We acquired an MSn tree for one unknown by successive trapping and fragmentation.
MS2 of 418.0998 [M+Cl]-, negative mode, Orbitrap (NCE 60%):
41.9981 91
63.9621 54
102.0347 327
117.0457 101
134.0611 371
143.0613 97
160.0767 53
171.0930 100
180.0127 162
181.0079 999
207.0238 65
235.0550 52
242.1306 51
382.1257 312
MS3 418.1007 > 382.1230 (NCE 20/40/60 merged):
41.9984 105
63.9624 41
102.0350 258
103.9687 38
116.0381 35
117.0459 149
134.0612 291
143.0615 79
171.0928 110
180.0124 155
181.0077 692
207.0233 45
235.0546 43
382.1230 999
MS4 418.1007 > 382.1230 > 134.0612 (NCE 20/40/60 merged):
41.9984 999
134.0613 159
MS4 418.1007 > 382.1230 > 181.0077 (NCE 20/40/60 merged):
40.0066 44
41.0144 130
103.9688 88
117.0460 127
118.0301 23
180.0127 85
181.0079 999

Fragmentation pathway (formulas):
C20H21ClN3O3S- -(ClH)-> C20H20N3O3S- -(C12H12N2O2S)-> C8H8NO-
C20H21ClN3O3S- -(ClH)-> C20H20N3O3S- -(C13H15NO)-> C7H5N2O2S-
Question: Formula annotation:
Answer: C20H21N3O3S
Question: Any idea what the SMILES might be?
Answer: c1cccc2c1S(=O)(=O)NC2=NC1CCN(C(=O)c2ccc(C)cc2)CC1
